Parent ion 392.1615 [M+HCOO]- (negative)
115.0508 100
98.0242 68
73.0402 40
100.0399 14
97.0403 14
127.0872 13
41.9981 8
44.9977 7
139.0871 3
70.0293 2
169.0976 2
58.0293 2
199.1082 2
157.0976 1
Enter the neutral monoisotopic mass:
347.1645
Which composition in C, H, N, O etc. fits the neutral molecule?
C18H22FN3O3
Which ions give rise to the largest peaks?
115.0508 C4H7N2O2-; 100.0399 C4H6NO2-; 98.0242 C4H4NO2-
Which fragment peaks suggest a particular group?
41.9981 = cyanate
Which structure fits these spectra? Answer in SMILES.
CC(=O)NC(Cc1c[nH]c2cc(F)ccc12)C(=O)N1CCC(CO)C1
Instrument:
Orbitrap ID-X
CE:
NCE 60
